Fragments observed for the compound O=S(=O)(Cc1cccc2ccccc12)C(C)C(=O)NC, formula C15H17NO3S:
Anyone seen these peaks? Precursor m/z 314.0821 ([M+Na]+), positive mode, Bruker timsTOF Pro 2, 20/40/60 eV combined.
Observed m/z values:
109.050 8 C4H8NNaO+
115.055 21
141.070 100 C11H9+
314.082 23 C15H17NNaO3S+
CCS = 236.1
